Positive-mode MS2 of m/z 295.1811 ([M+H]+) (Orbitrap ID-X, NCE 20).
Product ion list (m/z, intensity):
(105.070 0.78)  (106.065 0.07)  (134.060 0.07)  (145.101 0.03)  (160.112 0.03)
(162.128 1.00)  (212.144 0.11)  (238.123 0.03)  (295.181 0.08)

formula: C19H22N2O
smiles: Cc1ccccc1CN(C(=O)c1[nH]ccc1C1CC1)C1CC1
